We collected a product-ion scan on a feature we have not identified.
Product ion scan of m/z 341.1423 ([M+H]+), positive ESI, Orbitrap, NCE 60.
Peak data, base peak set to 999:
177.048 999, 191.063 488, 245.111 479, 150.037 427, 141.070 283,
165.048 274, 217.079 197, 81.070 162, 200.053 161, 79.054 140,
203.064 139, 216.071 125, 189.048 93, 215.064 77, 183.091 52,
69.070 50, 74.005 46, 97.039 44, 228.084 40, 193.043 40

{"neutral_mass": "340.1358", "formula": "C18H20N4OS", "smiles": "Cc1ccc2nc(N3CCC(COc4cnccn4)CC3)sc2c1"}
